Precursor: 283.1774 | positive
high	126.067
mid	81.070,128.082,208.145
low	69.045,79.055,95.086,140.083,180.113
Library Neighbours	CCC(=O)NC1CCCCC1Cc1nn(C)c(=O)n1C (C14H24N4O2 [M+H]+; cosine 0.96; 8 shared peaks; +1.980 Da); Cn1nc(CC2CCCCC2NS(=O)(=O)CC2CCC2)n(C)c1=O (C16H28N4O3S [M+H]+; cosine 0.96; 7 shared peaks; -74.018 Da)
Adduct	[M+H]+
Formula	C13H22N4O3
Fragments	208.145 C11H18N3O+; 140.083 C6H10N3O+; 128.082 C5H10N3O+; 126.067 C5H8N3O+; 81.070 C6H9+
Smiles	Cn1nc(CC2CCCCC2NC(=O)CO)n(C)c1=O
Name	N-[(1R,2R)-2-[(1,4-dimethyl-5-oxo-4,5-dihydro-1H-1,2,4-triazol-3-yl)methyl]cyclohexyl]-2-hydroxyacetamide
Instrument	Bruker timsTOF Pro 2
Collision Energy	40 eV
Ccs	166.5
